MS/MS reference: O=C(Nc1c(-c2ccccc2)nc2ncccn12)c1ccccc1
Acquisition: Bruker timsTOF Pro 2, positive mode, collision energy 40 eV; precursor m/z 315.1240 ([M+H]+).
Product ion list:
- ABUNDANT, above 30% of base peak: 105.0340 210.0906
- LESS ABUNDANT, 5-30%: 77.0392 80.0376 184.0877
- LOW ABUNDANCE, below 5%: 131.0611 183.0797 209.0825 315.1242
Collision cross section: 174.7
